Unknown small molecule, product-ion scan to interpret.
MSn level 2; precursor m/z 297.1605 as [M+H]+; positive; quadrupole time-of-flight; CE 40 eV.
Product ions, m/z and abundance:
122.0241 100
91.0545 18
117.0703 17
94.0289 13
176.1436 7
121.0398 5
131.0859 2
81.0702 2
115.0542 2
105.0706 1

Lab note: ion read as [M+H]+, so M = 297.1605 - 1.0073 = 296.1532 Da.
Neutral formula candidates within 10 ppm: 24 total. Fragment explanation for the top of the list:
C15H21FN2O3 -1.3 ppm, 99%
C18H20N2O2 +2.5 ppm, 99%
C11H17FN8O +7.7 ppm, 40%
C15H24N2O2S -8.9 ppm, 99%
Candidate C18H20N2O2 preferred (+2.5 ppm, RDBE 10); candidates such as C15H21FN2O3 achieve the same coverage only with more heteroatom kinds.
Fragment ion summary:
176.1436 C12H18N+, loss of C6H3NO2
122.0241 C6H4NO2+, loss of C12H17N
121.0398 C6H5N2O+, loss of C12H16O
117.0703 C9H9+, loss of C9H12N2O2
94.0289 C5H4NO+, loss of C13H17NO
91.0545 C7H7+, loss of C11H14N2O2; benzyl/tropylium
The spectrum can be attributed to 3-[2-(2-phenylethyl)pyrrolidine-1-carbonyl]pyridin-2-ol, C18H20N2O2, O=C(c1cccnc1O)N1CCCC1CCc1ccccc1.
